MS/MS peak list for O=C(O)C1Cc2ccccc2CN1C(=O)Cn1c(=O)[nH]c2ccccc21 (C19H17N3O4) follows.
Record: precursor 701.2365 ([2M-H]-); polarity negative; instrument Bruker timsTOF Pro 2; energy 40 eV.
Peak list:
133.040 -> I=5 (C7H5N2O-)
145.040 -> I=4 (C8H5N2O-)
173.036 -> I=49 (C9H5N2O2-)
176.070 -> I=50 (C10H10NO2-)
306.123 -> I=24 (C18H16N3O2-)
350.116 -> I=100 (C19H16N3O4-)
